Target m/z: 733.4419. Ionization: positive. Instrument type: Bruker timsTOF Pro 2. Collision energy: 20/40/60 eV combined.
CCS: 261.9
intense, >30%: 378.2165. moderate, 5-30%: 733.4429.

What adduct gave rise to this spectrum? [2M+Na]+. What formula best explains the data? C21H29N3O2.
